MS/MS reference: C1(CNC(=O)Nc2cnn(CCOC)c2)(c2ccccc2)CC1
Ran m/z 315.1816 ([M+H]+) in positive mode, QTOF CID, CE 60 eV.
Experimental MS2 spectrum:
m/z 77.0392: 15 C6H5+ / m/z 81.0453: 14 C4H5N2+ / m/z 91.0547: 100 C7H7+ / m/z 103.0548: 36 C8H7+ / m/z 106.0654: 8 / m/z 109.0401: 10 C5H5N2O+ / m/z 110.0354: 5 C4H4N3O+ / m/z 115.0548: 12 C9H7+
m/z 116.0624: 20 C9H8+ / m/z 118.0656: 13 C8H8N+ / m/z 119.0733: 17 C8H9N+ / m/z 128.0624: 6 C10H8+ / m/z 129.0701: 9 C10H9+ / m/z 131.0861: 6 C10H11+ / m/z 136.0509: 11 C6H6N3O+
Ion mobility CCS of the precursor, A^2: 179.9
